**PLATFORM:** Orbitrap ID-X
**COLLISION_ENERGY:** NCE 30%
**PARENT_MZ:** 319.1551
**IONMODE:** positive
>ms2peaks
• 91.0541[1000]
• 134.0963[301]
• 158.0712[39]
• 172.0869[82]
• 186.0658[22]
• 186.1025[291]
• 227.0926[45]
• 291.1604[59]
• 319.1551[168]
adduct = [M+H]+
formula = C19H18N4O
precursor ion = C19H19N4O+
fragments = 186.1025 C11H12N3+, 134.0963 C9H12N+, 91.0541 C7H7+
diagnostic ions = 91.0541 = benzyl/tropylium
smiles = O=C1CN(c2cnc3ccccc3n2)CCN1Cc1ccccc1
name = 1-benzyl-4-(quinoxalin-2-yl)piperazin-2-one
